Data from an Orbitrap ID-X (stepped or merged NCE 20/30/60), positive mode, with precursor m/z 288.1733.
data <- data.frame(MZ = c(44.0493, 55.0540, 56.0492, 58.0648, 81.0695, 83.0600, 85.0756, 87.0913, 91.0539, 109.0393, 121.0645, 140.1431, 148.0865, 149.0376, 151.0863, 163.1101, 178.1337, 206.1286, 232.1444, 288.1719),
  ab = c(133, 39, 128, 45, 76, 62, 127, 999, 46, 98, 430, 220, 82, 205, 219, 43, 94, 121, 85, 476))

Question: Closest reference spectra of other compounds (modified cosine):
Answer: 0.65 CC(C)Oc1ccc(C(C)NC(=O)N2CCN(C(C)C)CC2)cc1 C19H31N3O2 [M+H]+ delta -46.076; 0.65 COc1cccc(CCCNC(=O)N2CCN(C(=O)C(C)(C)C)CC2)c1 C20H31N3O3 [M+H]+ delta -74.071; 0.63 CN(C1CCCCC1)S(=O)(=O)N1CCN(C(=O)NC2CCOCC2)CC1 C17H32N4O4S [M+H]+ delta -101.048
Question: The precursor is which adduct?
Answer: [M+H]+
Question: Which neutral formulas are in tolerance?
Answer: C10H23F2N3O4 (+1.3 ppm), C13H25N3O2S (-2.5 ppm), C15H26ClNO2 (+2.8 ppm), C13H22F5N (-4.2 ppm), C21H21N (-4.8 ppm); 7 CHNOPSFCl formulas within 5 ppm
Question: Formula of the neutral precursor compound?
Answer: C13H25N3O2S
Question: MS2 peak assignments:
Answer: 149.0376 C4H9N2O2S+, 140.1431 C9H18N+, 87.0913 C4H11N2+
Question: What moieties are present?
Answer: secondary amine; sulfonamide; piperidine; piperazine
Question: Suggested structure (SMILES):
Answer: S(=O)(=O)(N1CCNCC1)N1CCCCC1C1CCC1
